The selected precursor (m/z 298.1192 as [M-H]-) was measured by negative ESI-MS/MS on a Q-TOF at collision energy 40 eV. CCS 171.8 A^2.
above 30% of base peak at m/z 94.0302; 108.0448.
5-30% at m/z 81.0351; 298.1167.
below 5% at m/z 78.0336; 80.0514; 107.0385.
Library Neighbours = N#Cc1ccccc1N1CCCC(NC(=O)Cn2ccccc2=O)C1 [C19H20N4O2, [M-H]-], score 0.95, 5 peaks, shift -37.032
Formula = C16H17N3O3
Fragments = 108.0448 C6H6NO-, 107.0385 C6H5NO-, 94.0302 C5H4NO-, 81.0351 C5H5O-, 80.0514 C5H6N-
Smiles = O=C(Cn1ccccc1=O)NC1CCOC1c1cccnc1
